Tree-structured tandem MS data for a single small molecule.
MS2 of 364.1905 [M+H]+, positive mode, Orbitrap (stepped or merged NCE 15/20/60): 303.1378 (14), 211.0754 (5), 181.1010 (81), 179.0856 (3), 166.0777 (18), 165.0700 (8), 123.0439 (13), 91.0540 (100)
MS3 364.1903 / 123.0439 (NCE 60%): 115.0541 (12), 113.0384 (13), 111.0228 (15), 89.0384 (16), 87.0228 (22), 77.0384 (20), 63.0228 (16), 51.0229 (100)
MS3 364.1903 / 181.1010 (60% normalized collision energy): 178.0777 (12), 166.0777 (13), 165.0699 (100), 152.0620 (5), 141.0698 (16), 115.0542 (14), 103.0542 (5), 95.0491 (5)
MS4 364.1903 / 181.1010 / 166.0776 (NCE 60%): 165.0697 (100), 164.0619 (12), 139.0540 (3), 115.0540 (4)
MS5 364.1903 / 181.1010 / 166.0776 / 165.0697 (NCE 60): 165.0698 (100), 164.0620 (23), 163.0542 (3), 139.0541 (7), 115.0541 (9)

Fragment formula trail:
C23H26NO3+, minus C9H13NO3 gives C14H13+, minus CH3 gives C13H10+, minus H gives C13H9+
Assigned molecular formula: C23H25NO3. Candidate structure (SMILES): OCCNCc1ccc(OCc2ccccc2)c(OCc2ccccc2)c1.
